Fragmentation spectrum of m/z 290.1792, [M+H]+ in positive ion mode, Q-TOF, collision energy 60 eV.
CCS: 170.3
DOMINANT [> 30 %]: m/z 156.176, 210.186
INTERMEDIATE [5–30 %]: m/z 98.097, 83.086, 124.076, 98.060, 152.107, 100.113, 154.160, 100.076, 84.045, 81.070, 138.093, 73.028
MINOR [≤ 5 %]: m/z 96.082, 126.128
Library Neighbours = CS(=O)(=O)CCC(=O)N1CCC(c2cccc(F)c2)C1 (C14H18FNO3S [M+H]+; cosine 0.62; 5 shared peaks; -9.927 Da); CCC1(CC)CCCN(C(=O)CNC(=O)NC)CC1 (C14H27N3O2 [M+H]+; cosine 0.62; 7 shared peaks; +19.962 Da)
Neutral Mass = 289.1712
Formula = C14H27NO3S
Fragments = 210.186 C13H24NO+; 156.176 C10H22N+; 124.076 C7H10NO+; 98.097 C6H12N+; 83.086 C6H11+
Groups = amide, sulfone
Name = 1-(4-tert-butylazepan-1-yl)-3-methanesulfonylpropan-1-one
Smiles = CC(C)(C)C1CCCN(C(=O)CCS(C)(=O)=O)CC1
